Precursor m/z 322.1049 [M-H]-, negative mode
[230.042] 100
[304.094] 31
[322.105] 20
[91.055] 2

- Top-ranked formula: C17H16F3NO2
- What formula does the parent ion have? C17H15F3NO2-
- Exercise: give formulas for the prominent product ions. 304.094 C17H13F3NO-
- From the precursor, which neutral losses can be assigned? H2O (water) to 304.094
- Best-matching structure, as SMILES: c1cc(C(=O)NCC(O)Cc2ccccc2)cc(C(F)(F)F)c1
- Instrument: Orbitrap ID-X
- Collision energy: NCE 20%
